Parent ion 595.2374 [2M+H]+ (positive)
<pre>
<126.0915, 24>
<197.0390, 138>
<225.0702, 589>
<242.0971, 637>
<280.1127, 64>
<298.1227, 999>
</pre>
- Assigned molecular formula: C13H19N3O3S
- Inferred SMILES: CCC(=O)N1CCC(Nc2ccc(S(C)(=O)=O)cn2)C1
- MS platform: Bruker timsTOF Pro 2
- Energy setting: 60 eV
- Collision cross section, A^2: 219.1
